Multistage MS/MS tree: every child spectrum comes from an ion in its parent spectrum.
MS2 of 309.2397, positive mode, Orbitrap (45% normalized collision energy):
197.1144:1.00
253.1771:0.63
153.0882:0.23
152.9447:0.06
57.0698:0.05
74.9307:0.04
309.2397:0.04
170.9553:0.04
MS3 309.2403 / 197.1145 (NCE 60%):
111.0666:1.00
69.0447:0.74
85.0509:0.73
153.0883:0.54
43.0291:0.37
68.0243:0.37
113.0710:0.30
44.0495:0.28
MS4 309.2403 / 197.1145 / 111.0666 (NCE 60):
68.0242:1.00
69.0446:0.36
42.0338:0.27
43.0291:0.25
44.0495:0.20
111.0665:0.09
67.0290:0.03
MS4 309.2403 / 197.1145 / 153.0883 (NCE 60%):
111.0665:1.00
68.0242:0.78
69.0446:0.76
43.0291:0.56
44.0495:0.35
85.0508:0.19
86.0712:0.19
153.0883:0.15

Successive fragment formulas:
C15H29N6O+, minus C8H16 gives C7H13N6O+, minus C2H4O gives C5H9N6+
{"adduct": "[M+H]+", "formula": "C15H28N6O", "smiles": "CCC(C)Nc1nc(NC(C)(C)C)nc(N2CCOCC2)n1"}
